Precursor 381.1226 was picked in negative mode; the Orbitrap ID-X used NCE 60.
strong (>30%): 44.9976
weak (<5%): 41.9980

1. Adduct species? [M+HCOO]-
2. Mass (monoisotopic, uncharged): 336.1241
3. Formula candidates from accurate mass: C17H21ClN2O3 (+1.0 ppm), C14H25Cl2F3O (+2.8 ppm), C15H17FN4O4 (+3.0 ppm); 32 CHNOPSFCl formulas within 5 ppm
4. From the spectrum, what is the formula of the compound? C17H21ClN2O3
5. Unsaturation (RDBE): 8
6. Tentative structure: c1(C)oc(C)cc1C(O)CCNC(=O)NCc1ccc(Cl)cc1
